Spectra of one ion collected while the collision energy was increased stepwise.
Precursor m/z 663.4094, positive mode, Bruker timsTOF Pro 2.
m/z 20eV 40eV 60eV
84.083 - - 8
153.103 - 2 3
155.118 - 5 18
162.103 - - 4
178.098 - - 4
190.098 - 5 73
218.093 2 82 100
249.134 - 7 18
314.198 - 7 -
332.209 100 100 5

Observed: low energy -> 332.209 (C17H26N5O2+) base peak; high energy -> 218.093 (C11H12N3O2+) base peak.
adduct	[2M+H]+
fragments	332.209 C17H26N5O2+, 249.134 C12H17N4O2+, 218.093 C11H12N3O2+, 190.098 C10H12N3O+, 155.118 C8H15N2O+
formula	C17H25N5O2
smiles	O=C(COc1nn(C)c2nc(C)cc(C)c12)N(C)C1CCNCC1
